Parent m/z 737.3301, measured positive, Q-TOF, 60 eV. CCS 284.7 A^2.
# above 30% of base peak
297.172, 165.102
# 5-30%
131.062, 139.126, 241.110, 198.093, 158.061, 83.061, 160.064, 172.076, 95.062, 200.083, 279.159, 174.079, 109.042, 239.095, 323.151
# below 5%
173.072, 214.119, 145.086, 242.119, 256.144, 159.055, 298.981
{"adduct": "[2M+H]+", "formula": "C18H20N6O3", "smiles": "Cn1nc(C(C)(C)C)cc1C(=O)Nc1cccc(-n2cc(C(=O)O)nn2)c1"}
